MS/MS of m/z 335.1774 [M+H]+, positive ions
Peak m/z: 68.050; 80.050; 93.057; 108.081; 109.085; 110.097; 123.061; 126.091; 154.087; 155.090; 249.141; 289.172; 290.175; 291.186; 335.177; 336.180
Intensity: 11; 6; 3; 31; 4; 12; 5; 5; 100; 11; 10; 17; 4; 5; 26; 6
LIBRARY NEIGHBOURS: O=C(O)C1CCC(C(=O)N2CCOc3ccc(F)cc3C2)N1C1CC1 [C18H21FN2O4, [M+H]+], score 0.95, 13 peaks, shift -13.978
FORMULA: C18H23FN2O3
PRECURSOR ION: C18H24FN2O3+
GROUPS: carboxylic acid, amide, tertiary amine, benzene ring, pyrrolidine, aryl fluoride
SMILES: CN(CCc1ccc(F)cc1)C(=O)C1CCC(C(=O)O)N1C1CC1
NAME: 1-cyclopropyl-5-{[2-(4-fluorophenyl)ethyl](methyl)carbamoyl}pyrrolidine-2-carboxylic acid
INSTRUMENT: Bruker timsTOF Pro 2
COLLISION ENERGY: 20/40/60 eV combined
CCS: 172.8
